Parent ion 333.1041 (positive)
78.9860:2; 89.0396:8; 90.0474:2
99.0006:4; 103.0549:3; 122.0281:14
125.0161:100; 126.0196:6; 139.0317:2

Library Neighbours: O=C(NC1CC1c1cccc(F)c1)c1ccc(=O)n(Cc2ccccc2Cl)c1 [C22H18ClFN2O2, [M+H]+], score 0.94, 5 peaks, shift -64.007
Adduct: [M+H]+
Formula: C14H21ClN2O3S
Precursor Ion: C14H22ClN2O3S+
Fragments: 122.0281 C3H8NO2S+; 89.0396 C7H5+
Groups: amide; sulfonamide; benzene ring; aryl chloride
Smiles: CC(NS(C)(=O)=O)C(=O)NC(C)(C)Cc1ccccc1Cl
Name: N-[1-(2-chlorophenyl)-2-methylpropan-2-yl]-2-methanesulfonamidopropanamide
Instrument: Bruker timsTOF Pro 2
Collision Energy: 60 eV
Ccs: 170.5
